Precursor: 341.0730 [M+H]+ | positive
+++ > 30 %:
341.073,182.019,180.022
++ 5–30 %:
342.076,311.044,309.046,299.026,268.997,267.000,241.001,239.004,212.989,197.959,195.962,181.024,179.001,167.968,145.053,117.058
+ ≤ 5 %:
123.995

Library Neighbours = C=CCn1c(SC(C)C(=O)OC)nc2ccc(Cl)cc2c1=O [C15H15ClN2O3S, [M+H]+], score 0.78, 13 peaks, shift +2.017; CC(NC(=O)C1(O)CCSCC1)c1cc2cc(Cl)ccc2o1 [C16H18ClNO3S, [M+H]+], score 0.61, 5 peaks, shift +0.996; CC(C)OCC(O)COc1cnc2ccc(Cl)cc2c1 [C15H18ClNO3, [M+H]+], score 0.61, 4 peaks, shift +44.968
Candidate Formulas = C11H15F6O3P (-1.7 ppm), C15H17ClN2O3S (+2.6 ppm), C8H17ClF3N4O3P (-6.4 ppm), C10H9FN8O5 (-6.7 ppm); 118 CHNOPSFCl formulas within 10 ppm
Formula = C15H17ClN2O3S
Groups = ester; methoxy; thioether; benzene ring; pyrimidine; aryl chloride
Smiles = CCCn1c(SC(C)C(=O)OC)nc2cc(Cl)ccc2c1=O
Instrument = Bruker timsTOF Pro 2
Collision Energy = stepped 20/40/60 eV
Ccs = 175.2
